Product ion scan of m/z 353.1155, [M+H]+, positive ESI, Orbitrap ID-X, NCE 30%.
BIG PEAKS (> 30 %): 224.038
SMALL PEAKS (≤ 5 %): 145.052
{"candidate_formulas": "C9H23ClF2N6S2 (0.0 ppm), C12H24F3O4PS (-0.8 ppm), C16H20N2O5S (-3.0 ppm), C15H26FO2PS2 (-3.9 ppm); 53 CHNOPSFCl formulas within 5 ppm", "formula": "C16H20N2O5S", "rdbe": "8", "smiles": "CS(=O)(=O)N1CCc2cc(C(=O)N3CCCC(C(=O)O)C3)ccc21"}
